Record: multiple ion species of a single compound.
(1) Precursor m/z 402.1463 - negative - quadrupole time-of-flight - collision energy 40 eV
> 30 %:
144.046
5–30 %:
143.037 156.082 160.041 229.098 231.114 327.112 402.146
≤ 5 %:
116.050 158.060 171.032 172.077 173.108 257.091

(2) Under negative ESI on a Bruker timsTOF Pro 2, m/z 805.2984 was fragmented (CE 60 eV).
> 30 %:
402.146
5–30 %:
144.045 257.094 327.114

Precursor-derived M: 403.1536 from 402.1463 as [M-H]-; 403.1528 from 805.2984 as [2M-H]-.
Chemical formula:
C23H21N3O4
Note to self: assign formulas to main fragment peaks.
from the [M-H]- precursor, 327.112 C21H15N2O2-; 231.114 C13H15N2O2-; 229.098 C13H13N2O2-; 156.082 C11H10N-; 144.046 C9H6NO-
Please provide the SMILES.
c12ccccc1N(C(=O)c1c[nH]c(=O)c3ccccc13)CC2CC1COCC(=O)N1
